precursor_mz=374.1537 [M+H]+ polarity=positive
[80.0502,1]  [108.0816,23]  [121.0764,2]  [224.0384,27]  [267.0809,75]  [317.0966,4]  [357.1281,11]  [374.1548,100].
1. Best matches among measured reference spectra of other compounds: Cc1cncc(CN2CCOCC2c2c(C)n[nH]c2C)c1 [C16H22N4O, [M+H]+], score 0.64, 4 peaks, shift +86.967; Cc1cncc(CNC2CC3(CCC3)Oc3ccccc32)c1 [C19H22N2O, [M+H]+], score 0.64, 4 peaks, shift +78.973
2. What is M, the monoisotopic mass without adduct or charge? 373.1460
3. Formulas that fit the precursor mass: C19H23N3O3S (+1.1 ppm), C12H17F6N7 (+3.9 ppm), C20H24NO4P (+5.7 ppm); 86 CHNOPSFCl formulas within 10 ppm
4. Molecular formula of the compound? C19H23N3O3S
5. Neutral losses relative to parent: H3N (ammonia) to 357.1281
6. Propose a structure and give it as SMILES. C=CCNS(=O)(=O)c1ccc(C(=O)N2CCn3cccc3C2CC)cc1
7. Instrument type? Bruker timsTOF Pro 2
8. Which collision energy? 20 eV
9. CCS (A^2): 195.5
